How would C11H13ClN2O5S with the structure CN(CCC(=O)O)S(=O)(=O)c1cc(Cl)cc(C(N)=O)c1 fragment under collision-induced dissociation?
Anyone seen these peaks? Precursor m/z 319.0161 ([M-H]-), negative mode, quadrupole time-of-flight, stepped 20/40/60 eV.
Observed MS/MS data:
(140.0266,4)|(203.9893,21)|(246.9953,100)|
(319.0157,22)
Collision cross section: 162.1
